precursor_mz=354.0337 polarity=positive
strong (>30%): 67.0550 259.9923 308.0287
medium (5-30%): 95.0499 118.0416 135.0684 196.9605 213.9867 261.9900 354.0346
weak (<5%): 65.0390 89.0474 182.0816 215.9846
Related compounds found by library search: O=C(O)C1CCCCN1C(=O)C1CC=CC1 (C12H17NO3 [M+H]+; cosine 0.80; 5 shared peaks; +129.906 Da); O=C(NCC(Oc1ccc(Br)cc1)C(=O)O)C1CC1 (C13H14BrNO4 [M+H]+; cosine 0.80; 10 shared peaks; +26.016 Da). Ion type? [M+H]+. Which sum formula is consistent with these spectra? C15H16BrNO4. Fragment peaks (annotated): 308.0287 C14H15BrNO2+, 259.9923 C9H11BrNO3+, 67.0550 C5H7+. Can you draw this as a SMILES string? O=C(NCC(Oc1ccc(Br)cc1)C(=O)O)C1CC=CC1. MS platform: Bruker timsTOF Pro 2. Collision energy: stepped 20/40/60 eV. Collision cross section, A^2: 258.5.
